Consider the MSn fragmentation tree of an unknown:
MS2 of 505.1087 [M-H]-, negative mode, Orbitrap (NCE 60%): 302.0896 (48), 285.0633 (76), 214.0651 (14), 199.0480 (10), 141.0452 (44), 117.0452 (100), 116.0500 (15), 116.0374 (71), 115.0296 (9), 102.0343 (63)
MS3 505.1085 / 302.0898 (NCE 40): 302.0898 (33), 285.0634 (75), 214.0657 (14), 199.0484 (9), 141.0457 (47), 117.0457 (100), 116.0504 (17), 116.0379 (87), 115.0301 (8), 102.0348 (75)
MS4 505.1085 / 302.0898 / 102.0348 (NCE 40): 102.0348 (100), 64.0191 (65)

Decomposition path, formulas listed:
C24H15F6N4O2-, minus C8H4F3NO2 gives C16H11F3N3-, minus C9H7F3N2 gives C7H4N-
{"formula": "C24H16F6N4O2", "class": "Phenylpropanoids and polyketides > Stilbenes", "smiles": "N#Cc1ccc(CC(=NNC(=O)Nc2ccc(OC(F)(F)F)cc2)c2cccc(C(F)(F)F)c2)cc1", "name": "Metaflumizone"}
